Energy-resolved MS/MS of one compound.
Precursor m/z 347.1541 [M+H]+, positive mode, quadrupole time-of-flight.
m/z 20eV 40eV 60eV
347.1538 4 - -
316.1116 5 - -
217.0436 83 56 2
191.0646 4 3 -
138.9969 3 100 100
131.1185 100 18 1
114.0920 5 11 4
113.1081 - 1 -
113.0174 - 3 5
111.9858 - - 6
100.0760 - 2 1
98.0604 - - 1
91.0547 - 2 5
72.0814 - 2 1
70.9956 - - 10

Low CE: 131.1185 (C6H15N2O+) most intense. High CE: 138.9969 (C5H3N2OS+) most intense.
Key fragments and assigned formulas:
217.0436 C11H9N2OS+; 138.9969 C5H3N2OS+; 131.1185 C6H15N2O+; 114.0920 C6H12NO+
Neutral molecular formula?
C17H22N4O2S
What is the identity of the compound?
3-{[(4-benzyl-1,3-thiazol-2-yl)carbamoyl]amino}-N,2,2-trimethylpropanamide
Elucidated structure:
O=C(NCC(C)(C)C(=O)NC)Nc1nc(Cc2ccccc2)cs1
